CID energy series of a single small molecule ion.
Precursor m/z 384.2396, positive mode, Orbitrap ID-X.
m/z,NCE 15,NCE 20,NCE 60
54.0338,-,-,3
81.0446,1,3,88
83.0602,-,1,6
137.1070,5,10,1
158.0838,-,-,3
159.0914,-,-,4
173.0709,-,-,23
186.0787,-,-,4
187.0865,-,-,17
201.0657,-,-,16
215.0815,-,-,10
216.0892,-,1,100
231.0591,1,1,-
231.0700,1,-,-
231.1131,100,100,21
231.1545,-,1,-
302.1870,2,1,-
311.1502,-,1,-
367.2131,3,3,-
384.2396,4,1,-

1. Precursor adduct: [M+H]+
2. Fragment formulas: 231.1131 C13H15N2O2+, 215.0815 C12H11N2O2+, 187.0865 C11H11N2O+, 81.0446 C4H5N2+
3. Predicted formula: C21H29N5O2
4. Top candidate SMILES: COc1cc(OC)cc(C(NCc2cnn(C(C)(C)C)c2)c2nccn2C)c1
